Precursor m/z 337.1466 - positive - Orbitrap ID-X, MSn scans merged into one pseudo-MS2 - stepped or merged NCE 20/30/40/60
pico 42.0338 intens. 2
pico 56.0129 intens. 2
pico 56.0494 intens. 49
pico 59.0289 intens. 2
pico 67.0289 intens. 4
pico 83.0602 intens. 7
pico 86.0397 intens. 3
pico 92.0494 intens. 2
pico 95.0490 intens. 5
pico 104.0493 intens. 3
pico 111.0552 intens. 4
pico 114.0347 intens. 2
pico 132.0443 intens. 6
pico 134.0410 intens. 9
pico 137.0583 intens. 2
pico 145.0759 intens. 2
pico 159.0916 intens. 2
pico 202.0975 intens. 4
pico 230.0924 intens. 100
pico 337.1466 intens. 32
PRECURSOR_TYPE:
[M+H]+
Give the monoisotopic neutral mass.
336.1398
State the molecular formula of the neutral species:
C16H18F2N4O2
Fragment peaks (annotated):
230.0924 C12H12N3O2+, 202.0975 C11H12N3O+, 134.0410 C5H6F2NO+, 111.0552 C5H7N2O+, 83.0602 C4H7N2+, 67.0289 C3H3N2+, 56.0494 C3H6N+
functional_groups:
urea, benzene ring, pyrrolidine, pyrazole
What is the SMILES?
Cc1c(NC(=O)N2CCC(F)(F)C2)c(=O)n(-c2ccccc2)n1C
